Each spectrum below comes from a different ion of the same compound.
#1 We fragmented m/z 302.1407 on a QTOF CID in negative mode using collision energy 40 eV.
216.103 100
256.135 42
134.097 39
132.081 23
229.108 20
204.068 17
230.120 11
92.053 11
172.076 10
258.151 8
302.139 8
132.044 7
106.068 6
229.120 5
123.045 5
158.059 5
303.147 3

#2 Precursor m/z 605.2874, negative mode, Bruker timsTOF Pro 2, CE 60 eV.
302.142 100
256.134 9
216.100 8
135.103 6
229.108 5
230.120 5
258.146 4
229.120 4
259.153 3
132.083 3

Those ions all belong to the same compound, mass 303.1480 from 302.1407 as [M-H]-, 303.1473 from 605.2874 as [2M-H]-.
- Elemental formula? C17H21NO4
- Interpreted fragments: from the [M-H]- precursor, 256.135 C16H18NO2-; 216.103 C13H14NO2-; 204.068 C11H10NO3-; 134.097 C9H12N-; 132.081 C9H10N-
- In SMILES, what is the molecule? OC(=O)C(C)Cc1ccc(NC(=O)C2CC3CCC2O3)cc1
